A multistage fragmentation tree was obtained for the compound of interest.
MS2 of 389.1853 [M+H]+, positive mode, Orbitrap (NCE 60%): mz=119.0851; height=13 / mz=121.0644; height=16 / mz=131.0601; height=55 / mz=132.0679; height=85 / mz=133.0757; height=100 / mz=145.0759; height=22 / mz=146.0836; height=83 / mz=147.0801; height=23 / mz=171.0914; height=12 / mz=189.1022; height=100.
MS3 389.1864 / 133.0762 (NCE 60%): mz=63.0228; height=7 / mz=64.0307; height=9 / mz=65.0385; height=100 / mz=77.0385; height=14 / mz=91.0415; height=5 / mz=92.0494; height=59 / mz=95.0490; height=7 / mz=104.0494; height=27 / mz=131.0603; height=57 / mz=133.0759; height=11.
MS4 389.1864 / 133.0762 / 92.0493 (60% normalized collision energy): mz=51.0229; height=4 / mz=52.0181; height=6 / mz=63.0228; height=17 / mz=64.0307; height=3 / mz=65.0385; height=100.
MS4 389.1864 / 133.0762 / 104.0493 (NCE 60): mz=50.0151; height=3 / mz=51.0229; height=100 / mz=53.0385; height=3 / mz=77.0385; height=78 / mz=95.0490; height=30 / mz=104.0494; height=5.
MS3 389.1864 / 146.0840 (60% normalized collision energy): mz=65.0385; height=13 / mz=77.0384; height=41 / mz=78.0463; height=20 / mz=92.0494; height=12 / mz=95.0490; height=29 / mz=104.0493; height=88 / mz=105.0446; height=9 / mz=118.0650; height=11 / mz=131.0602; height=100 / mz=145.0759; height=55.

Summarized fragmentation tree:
C24H25N2O3+, minus C16H16O3 gives C8H9N2+, minus C2H3N gives C6H6N+
C24H25N2O3+, minus C16H16O3 gives C8H9N2+, minus CH3N gives C7H6N+
C24H25N2O3+, minus C15H15O3 gives C9H10N2+
So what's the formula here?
C24H24N2O3
Proposed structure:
c12ccccc1n(CC(O)COc1ccc(C)cc1)c(COc1ccccc1)n2
